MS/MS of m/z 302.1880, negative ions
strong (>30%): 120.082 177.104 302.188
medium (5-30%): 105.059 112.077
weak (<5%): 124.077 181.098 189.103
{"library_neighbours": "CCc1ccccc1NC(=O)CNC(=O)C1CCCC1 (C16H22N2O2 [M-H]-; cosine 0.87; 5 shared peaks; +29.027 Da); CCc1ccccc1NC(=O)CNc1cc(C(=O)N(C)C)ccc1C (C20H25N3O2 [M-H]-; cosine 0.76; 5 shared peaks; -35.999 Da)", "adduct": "[M-H]-", "neutral_mass": "303.1947", "formula": "C17H25N3O2", "precursor_ion": "C17H24N3O2-", "fragments": "177.104 C10H13N2O-; 120.082 C8H10N-; 112.077 C6H10NO-", "rdbe": "7", "groups": "amide; tertiary amine; benzene ring; piperidine", "smiles": "CCc1cccc(NC(=O)CN2CCCC(C(=O)NC)C2)c1", "instrument": "Bruker timsTOF Pro 2", "collision_energy": "stepped 20/40/60 eV", "ccs": "180.8"}
